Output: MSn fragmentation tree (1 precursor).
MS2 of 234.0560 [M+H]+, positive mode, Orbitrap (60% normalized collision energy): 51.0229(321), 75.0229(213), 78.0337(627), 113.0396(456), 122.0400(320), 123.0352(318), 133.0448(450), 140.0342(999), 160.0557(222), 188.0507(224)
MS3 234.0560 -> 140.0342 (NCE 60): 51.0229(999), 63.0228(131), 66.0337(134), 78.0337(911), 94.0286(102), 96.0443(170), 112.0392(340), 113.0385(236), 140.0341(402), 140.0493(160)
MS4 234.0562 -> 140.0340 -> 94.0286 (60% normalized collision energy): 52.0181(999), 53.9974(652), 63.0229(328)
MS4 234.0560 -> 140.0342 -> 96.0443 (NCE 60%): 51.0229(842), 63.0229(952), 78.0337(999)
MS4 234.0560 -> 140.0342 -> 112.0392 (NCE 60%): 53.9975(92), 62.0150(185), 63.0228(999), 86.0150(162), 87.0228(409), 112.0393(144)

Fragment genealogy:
C12H9FNO3+ -(C6H3F)-> C6H6NO3+ -(CH2O2)-> C5H4NO+
C12H9FNO3+ -(C6H3F)-> C6H6NO3+ -(CO2)-> C5H6NO+
C12H9FNO3+ -(C6H3F)-> C6H6NO3+ -(CO)-> C5H6NO2+
Q: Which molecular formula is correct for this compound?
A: C12H8FNO3
Q: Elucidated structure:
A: c1cc(C(=O)O)cn(-c2cccc(F)c2)c1=O
Q: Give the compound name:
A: 1-(3-fluorophenyl)-6-oxo-1,6-dihydropyridine-3-carboxylic acid
